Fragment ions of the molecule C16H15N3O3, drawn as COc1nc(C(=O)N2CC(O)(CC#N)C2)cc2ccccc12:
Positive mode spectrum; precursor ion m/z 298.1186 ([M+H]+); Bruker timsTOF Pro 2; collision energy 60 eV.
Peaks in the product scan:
Peak,m/z,height
1,89.0391,4
2,103.0551,2
3,114.0345,4
4,115.0426,62
5,143.0376,100
6,158.0610,12
CCS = 165.6
